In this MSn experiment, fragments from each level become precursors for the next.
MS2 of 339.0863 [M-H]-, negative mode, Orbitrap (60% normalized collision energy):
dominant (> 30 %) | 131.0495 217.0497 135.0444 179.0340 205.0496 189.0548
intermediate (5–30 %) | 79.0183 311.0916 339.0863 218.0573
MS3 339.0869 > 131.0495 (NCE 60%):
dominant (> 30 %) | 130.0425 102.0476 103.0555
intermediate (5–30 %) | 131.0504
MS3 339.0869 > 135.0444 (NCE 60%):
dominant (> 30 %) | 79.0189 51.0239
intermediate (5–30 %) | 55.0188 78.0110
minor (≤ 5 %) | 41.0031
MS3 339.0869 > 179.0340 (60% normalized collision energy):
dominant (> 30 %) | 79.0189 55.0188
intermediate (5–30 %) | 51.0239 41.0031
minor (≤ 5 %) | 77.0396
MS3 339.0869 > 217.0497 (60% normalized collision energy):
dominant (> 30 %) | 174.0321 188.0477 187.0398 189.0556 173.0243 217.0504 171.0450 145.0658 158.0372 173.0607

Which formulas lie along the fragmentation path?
C19H15O6- -(C11H8O4)-> C8H7O2-
C19H15O6- -(C7H6O2)-> C12H9O4-
1. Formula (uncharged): C19H16O6
2. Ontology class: Phenylpropanoids and polyketides / Homoisoflavonoids
3. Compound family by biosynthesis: Polyketides; Chromanes; Chromones
4. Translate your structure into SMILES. Cc1c(O)c(C)c2occ(Cc3ccc4c(c3)OCO4)c(=O)c2c1O
5. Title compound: Methylophiopogonone A
6. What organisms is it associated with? Ophiopogon japonicus
